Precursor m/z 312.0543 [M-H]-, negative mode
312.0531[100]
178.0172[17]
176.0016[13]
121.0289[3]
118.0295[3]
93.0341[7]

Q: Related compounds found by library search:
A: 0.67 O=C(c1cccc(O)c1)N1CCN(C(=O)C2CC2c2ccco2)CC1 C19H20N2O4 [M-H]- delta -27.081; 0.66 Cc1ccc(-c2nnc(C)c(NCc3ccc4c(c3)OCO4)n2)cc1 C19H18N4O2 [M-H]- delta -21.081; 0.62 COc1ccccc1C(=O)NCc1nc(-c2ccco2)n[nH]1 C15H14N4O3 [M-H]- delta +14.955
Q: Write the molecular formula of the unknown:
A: C16H12ClN3O2
Q: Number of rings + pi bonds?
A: 12
Q: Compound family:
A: Diazanaphthalenes / Benzodiazines
Q: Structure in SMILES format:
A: Clc1ccc2ncnc(NCc3ccc4c(c3)OCO4)c2c1
Q: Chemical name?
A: MBCQ
Q: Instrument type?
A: Orbitrap ID-X
Q: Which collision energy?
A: NCE 20/45/60 merged
